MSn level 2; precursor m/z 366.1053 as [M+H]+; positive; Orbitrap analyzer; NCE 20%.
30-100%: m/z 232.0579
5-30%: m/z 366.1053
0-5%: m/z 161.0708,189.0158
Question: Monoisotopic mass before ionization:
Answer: 365.0987
Question: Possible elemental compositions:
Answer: C15H16F5N3S (-1.3 ppm), C17H14F3N3O3 (-1.9 ppm), C12H17F2N5O4S (+3.0 ppm), C20H16FN3OS (-4.9 ppm); 63 CHNOPSFCl formulas within 5 ppm
Question: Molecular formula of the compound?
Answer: C17H14F3N3O3
Question: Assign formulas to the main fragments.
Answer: 232.0579 C10H9F3NO2+
Question: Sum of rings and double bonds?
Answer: 11
Question: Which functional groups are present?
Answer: amide; benzene ring; furan; pyrazole; trifluoromethyl
Question: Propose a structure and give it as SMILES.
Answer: O=C(NCCn1cc(-c2ccco2)cn1)c1ccccc1OC(F)(F)F
